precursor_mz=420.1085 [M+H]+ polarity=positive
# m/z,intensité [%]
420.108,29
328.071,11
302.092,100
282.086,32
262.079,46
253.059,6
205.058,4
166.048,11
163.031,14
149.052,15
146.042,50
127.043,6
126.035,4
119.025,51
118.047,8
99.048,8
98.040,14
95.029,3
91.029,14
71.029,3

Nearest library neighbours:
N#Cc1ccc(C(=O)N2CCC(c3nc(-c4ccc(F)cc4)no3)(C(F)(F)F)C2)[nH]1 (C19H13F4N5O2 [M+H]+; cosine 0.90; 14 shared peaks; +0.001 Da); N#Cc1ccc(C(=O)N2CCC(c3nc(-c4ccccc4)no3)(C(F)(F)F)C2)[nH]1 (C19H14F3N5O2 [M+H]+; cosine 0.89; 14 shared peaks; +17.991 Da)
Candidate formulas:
C19H14ClN9O (+0.6 ppm), C19H13F4N5O2 (+1.6 ppm), C15H15FN9O3P (-1.7 ppm), C11H20F3N7O3S2 (-2.1 ppm), C17H26NO5PS2 (+5.3 ppm); 205 CHNOPSFCl formulas within 10 ppm
Molecular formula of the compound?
C19H13F4N5O2
PRECURSOR_FORMULA:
C19H14F4N5O2+
Product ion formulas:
302.092 C13H12F4N3O+; 262.079 C13H10F2N3O+; 91.029 C5H3N2+
Elucidated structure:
N#Cc1ccc(C(=O)N2CCC(c3nc(-c4cccc(F)c4)no3)(C(F)(F)F)C2)[nH]1
Instrument:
Bruker timsTOF Pro 2
Which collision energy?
20/40/60 eV combined
CCS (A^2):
189.0
